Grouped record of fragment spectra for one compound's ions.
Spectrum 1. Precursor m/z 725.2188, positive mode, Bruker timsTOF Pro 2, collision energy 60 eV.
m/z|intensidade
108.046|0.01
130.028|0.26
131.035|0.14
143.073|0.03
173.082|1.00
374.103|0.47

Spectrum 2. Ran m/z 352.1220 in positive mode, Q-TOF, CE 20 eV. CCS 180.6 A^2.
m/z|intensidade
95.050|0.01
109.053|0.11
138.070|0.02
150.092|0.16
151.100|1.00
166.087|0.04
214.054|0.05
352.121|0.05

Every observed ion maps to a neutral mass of 351.1148 from 725.2188 as [2M+Na]+; 351.1147 from 352.1220 as [M+H]+.
Question: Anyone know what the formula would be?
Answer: C17H21NO5S
Question: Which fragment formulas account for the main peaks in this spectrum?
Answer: from the [2M+Na]+ precursor, 374.103 C17H21NNaO5S+
Question: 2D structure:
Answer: O=S(=O)(Nc1ccccc1OCCC)c1cc(OC)ccc1OC
